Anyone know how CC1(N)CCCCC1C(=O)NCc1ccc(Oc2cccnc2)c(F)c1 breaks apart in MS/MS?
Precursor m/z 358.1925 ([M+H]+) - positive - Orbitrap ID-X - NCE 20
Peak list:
341.1654=100 (C20H22FN2O2+);
358.1918=82 (C20H25FN3O2+);
202.0662=25 (C12H9FNO+);
219.0928=11 (C12H12FN2O+);
140.1069=8 (C8H14NO+);
245.0721=8 (C13H10FN2O2+);
97.1011=6 (C7H13+)
